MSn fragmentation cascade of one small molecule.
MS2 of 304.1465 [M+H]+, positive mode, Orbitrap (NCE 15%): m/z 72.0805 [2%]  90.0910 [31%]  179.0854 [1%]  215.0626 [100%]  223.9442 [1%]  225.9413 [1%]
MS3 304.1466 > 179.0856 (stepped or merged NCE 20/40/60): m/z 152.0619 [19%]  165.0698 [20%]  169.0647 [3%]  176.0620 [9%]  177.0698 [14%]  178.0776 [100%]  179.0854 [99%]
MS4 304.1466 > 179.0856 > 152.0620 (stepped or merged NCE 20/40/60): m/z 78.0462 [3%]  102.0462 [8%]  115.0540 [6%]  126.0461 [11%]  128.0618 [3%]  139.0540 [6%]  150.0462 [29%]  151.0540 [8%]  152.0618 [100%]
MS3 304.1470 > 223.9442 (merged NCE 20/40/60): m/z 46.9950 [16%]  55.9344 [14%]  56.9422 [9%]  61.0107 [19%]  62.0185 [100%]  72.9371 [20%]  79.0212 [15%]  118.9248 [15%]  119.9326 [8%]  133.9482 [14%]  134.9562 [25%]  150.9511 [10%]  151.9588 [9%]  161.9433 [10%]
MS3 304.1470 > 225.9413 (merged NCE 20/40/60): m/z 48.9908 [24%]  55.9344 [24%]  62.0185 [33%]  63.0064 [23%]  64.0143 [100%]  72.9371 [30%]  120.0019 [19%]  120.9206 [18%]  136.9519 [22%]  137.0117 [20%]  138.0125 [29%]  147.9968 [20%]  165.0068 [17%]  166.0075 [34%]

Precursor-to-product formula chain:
C18H23ClNO+ -(C4H12ClNO)-> C14H11+ -(C2H3)-> C12H8+
1. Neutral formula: C18H22ClNO
2. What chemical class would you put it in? Diphenylmethanes
3. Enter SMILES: c1(C(C)(OCCN(C)C)c2ccc(Cl)cc2)ccccc1
4. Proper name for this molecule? Chlorphenoxamine
